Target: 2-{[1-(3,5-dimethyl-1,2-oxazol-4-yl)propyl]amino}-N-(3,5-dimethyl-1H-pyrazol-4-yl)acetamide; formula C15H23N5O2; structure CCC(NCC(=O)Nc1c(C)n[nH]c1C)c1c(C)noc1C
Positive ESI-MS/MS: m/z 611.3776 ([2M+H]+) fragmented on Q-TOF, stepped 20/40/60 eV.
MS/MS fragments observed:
96.081	11	C6H10N+
112.089	14	C5H10N3+
124.085	3	C6H10N3+
138.092	65	C8H12NO+
169.109	100	C7H13N4O+
170.104	3
306.194	61	C15H24N5O2+
